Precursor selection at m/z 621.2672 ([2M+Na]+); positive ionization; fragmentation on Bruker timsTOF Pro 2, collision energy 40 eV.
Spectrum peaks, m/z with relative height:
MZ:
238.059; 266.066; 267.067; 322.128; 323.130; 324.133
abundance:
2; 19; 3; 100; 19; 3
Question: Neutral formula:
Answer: C15H17N5O2
Question: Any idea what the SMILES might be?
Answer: COc1ccccc1-c1noc(-c2cn(C(C)(C)C)nn2)n1
